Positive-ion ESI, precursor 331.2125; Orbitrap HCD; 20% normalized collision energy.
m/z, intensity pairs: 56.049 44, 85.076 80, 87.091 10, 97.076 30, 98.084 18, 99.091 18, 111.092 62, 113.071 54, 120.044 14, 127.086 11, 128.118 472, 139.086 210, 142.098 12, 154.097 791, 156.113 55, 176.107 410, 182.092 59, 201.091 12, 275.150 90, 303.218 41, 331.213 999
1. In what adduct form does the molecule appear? [M+H]+
2. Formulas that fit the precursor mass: C18H26N4O2 (-1.1 ppm), C11H26N10S (-3.1 ppm), C15H27FN4O3 (-4.5 ppm); 12 CHNOPSFCl formulas within 5 ppm
3. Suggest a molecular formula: C18H26N4O2
4. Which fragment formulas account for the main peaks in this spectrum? 275.150 C14H19N4O2+; 182.092 C8H12N3O2+; 176.107 C11H14NO+; 154.097 C7H12N3O+; 139.086 C7H11N2O+; 128.118 C6H14N3+; 111.092 C6H11N2+; 85.076 C4H9N2+
5. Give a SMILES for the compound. c1(NC(=O)N2CC(N3CCNC(=O)C3)C2)ccc(C(C)(C)C)cc1
